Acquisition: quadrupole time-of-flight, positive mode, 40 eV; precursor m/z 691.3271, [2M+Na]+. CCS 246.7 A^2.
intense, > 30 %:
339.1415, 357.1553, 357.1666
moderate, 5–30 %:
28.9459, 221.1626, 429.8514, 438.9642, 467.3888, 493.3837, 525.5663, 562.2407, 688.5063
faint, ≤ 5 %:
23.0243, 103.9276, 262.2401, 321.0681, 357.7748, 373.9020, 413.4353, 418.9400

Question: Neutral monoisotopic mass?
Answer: 334.1681
Question: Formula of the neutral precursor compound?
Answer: C21H22N2O2
Question: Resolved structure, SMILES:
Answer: c12ccccc1nc(C)c(CC(=O)NC(C)CO)c2-c1ccccc1
Question: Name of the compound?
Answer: N-[(2S)-1-hydroxypropan-2-yl]-2-(2-methyl-4-phenylquinolin-3-yl)acetamide
